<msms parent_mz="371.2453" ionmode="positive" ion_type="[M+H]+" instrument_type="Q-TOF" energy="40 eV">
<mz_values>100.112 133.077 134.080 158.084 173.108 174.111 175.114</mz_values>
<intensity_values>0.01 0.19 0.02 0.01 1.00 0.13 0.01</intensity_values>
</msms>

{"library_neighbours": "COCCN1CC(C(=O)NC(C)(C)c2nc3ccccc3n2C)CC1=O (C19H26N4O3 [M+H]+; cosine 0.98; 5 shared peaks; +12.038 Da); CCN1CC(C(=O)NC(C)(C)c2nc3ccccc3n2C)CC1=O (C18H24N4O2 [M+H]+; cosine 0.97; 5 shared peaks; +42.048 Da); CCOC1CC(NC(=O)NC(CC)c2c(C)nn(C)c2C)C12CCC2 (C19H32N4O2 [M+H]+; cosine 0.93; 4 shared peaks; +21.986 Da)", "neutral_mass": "370.2369", "formula": "C21H30N4O2", "rdbe": "9", "groups": "amide; lactam; benzene ring; imidazole", "smiles": "CCC(CC)N1CC(C(=O)NC(C)(C)c2nc3ccccc3n2C)CC1=O", "name": "N-[2-(1-methyl-1H-1,3-benzodiazol-2-yl)propan-2-yl]-5-oxo-1-(pentan-3-yl)pyrrolidine-3-carboxamide"}
